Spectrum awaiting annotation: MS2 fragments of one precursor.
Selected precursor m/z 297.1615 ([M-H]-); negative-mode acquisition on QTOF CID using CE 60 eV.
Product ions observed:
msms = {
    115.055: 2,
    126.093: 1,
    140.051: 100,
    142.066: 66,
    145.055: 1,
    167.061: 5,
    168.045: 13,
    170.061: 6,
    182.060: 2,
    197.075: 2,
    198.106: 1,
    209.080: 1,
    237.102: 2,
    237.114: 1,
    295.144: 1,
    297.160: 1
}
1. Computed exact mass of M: 298.1681
2. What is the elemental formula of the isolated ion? C18H21N2O2-
3. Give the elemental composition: C18H22N2O2
4. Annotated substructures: amide; alcohol; benzene ring; pyrrolidine
5. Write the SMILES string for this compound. O=C(c1c[nH]cc1-c1ccccc1)N1CCC(CCCO)C1
